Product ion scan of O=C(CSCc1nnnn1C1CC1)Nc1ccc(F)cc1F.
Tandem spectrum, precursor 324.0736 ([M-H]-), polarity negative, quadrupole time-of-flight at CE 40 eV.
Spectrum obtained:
strong (>30%): 128.0319 [C6H4F2N-]
medium (5-30%): 136.0168 136.0205 [C7H3FNO-] 194.0093 [C9H5FNOS-]
CCS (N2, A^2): 165.5
